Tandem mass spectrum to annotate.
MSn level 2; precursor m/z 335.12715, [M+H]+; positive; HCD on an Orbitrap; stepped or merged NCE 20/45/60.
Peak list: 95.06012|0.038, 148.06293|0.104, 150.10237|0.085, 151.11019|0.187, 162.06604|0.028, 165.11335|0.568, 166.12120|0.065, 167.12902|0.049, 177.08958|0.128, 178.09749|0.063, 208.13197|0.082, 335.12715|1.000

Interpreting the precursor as [M+H]+ gives M = 335.12715 - 1.0073, i.e. 334.1199 Da.
Formula: C16H19ClN4O2, +0.7 ppm, RDBE 9 (one of 37 candidates at 5 ppm).
Reading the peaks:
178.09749 C9H12N3O+, loss of C7H8ClNO
167.12902 C8H15N4+, loss of C8H5ClO2
166.12120 C8H14N4+, loss of C8H6ClO2
165.11335 C8H13N4+, loss of C8H7ClO2
151.11019 C8H13N3+, loss of C8H7ClNO2
150.10237 C8H12N3+, loss of C8H8ClNO2
95.06012 C5H7N2+, loss of C11H13ClN2O2
Rough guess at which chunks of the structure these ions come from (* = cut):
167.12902 *NCc1cc(C)nc(N(C)C)n1
166.12120 *NCc1cc(C)nc(N(C)C)n1
165.11335 *NCc1cc(C)nc(N(C)C)n1
151.11019 *Cc1cc(C)nc(N(C)C)n1
Result: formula C16H19ClN4O2, SMILES c1c(C)nc(N(C)C)nc1CNC(=O)COc1ccc(Cl)cc1
